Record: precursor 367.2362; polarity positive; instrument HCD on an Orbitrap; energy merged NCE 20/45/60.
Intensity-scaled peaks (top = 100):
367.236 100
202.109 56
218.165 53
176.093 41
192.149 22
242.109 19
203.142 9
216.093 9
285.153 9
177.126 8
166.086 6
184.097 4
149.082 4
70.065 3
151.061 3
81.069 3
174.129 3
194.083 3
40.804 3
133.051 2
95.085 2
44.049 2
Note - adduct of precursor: [M+H]+. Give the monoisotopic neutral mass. 366.2280. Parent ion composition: C19H27N8+. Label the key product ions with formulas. 218.165 C13H20N3+, 203.142 C12H17N3+, 202.109 C10H12N5+, 192.149 C11H18N3+, 177.126 C10H15N3+, 176.093 C8H10N5+, 70.065 C4H8N+. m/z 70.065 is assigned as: C4H8N+. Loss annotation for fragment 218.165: C6H7N5. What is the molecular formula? C19H26N8. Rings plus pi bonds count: 11. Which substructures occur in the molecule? aniline nitrogen, piperazine, imidazole, pyrimidine. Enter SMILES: Cc1nc(N2CCN(c3ncnc4ncn(C)c34)CC2)cc(C(C)(C)C)n1.
